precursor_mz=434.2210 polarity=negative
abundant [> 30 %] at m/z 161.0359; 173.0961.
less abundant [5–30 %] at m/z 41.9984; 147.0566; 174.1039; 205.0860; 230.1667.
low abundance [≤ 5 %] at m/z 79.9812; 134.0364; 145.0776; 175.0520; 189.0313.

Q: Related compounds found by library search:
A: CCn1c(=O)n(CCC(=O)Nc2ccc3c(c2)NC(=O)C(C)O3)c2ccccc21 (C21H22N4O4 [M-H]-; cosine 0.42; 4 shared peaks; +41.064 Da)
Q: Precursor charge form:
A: [M-H]-
Q: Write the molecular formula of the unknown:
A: C24H29N5O3
Q: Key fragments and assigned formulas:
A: 230.1667 C14H20N3-, 175.0520 C9H7N2O2-, 174.1039 C10H12N3-, 161.0359 C8H5N2O2-, 147.0566 C8H7N2O-, 145.0776 C9H9N2-, 41.9984 CNO-
Q: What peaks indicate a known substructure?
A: 41.9984 = cyanate
Q: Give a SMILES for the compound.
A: c1cc2c(cc1NC(=O)c1cc(C(C)C)nc3c1c(C)nn3C(C)(C)C)OCC(=O)N2C
Q: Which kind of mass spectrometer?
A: Orbitrap ID-X
Q: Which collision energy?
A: NCE 60%
